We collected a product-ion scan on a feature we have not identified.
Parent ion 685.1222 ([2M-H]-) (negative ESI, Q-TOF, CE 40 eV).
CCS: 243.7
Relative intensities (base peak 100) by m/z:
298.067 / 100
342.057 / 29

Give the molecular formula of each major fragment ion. 298.067 C14H17ClNO2S-
Formula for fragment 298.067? C14H17ClNO2S-
Give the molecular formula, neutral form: C15H18ClNO4S
Groups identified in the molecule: carboxylic acid; sulfonamide; benzene ring; pyrrolidine; aryl chloride
Q: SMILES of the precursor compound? O=C(O)c1ccc(S(=O)(=O)N2CC3CCCCC3C2)cc1Cl
